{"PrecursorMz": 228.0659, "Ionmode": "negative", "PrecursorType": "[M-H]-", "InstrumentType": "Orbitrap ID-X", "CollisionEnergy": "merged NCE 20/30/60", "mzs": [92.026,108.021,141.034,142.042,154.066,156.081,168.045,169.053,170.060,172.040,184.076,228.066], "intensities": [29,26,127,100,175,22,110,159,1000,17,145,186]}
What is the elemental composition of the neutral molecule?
C13H11NO3
Resolved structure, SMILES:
COc1ccc(-c2cncc(C(=O)O)c2)cc1
